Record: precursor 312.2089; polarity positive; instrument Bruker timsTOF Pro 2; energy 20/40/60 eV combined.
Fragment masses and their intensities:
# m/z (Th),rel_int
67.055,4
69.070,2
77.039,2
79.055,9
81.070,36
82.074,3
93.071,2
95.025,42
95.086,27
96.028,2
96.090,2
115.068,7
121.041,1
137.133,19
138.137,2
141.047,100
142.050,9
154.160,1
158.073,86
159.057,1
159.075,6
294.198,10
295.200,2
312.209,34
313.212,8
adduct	[M+H]+
formula	C16H26FN3O2
smiles	CC(C)C(NC(=O)c1cnn(CCF)c1)C1(CO)CCCC1
